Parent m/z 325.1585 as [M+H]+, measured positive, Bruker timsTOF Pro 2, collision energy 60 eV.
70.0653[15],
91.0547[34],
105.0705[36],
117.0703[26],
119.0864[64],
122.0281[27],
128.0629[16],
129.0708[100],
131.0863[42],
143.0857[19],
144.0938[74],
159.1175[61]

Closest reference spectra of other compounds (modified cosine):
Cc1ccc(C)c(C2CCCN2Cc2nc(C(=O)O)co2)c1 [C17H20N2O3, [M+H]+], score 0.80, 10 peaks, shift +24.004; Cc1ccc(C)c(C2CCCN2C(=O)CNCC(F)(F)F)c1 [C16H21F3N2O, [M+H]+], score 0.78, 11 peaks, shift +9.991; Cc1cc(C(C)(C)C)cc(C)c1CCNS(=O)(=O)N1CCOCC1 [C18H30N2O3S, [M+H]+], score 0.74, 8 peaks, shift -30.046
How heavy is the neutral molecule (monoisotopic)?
324.1508
Candidate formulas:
C16H24N2O3S (+1.4 ppm), C13H22F6O2 (-3.6 ppm), C16H21FN2O4 (+8.3 ppm), C14H23F3N2OS (+9.0 ppm), C12H26ClN4O2P (+9.4 ppm); 40 CHNOPSFCl formulas within 10 ppm
Candidate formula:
C16H24N2O3S
Assigned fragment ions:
144.0938 C11H12+; 129.0708 C10H9+; 119.0864 C9H11+
For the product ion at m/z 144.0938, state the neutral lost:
C5H13N2O3S
Which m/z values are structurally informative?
91.0547 = benzyl/tropylium; 70.0653 = pyrrolinium (proline/pyrrolidine immonium)
Groups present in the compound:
amide; sulfonamide; benzene ring; pyrrolidine
Structural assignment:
Cc1ccc(C2CCN(C(=O)CN(C)S(C)(=O)=O)C2)c(C)c1
Compound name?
N-{2-[3-(2,4-dimethylphenyl)pyrrolidin-1-yl]-2-oxoethyl}-N-methylmethanesulfonamide
